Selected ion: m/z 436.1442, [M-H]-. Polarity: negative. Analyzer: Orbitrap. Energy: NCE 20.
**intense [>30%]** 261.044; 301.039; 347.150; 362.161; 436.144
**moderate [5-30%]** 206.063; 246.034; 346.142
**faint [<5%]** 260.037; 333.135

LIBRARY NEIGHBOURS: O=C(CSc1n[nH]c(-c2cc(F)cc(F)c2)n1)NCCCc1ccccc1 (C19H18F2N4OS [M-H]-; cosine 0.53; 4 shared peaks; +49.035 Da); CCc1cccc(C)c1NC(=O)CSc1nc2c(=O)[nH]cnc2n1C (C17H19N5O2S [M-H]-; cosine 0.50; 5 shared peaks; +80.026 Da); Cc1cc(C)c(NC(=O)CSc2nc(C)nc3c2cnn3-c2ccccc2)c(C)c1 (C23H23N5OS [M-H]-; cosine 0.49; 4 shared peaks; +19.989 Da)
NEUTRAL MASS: 437.1522
CANDIDATE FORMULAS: C17H30Cl2N5O2P (+0.1 ppm), C22H23N5O3S (-1.6 ppm), C14H21F6N5O4 (+3.9 ppm), C18H25ClN7O2P (+4.3 ppm); 98 CHNOPSFCl formulas within 5 ppm
FORMULA: C22H23N5O3S
PRECURSOR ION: C22H22N5O3S-
SMILES: o1c(-c2nnc(SCC(=O)Nc3ccccc3C(C)C)n2N)cc2cccc(OC)c12
